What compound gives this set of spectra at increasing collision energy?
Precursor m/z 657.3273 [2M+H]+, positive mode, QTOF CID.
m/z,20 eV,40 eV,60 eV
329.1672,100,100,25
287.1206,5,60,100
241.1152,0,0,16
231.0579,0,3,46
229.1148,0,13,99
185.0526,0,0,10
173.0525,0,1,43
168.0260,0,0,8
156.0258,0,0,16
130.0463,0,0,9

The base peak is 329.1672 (C16H23F2N2O3+) when the collision energy is low and 287.1206 (C13H17F2N2O3+) when it is high.
- Annotated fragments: 329.1672 C16H23F2N2O3+, 287.1206 C13H17F2N2O3+, 241.1152 C12H15F2N2O+, 231.0579 C9H9F2N2O3+, 229.1148 C11H15F2N2O+, 185.0526 C8H7F2N2O+, 173.0525 C7H7F2N2O+, 156.0258 C7H4F2NO+
- Elemental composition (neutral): C16H22F2N2O3
- Enter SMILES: CC(C)CNC(=O)c1cc(F)c(NC(=O)COC(C)C)c(F)c1
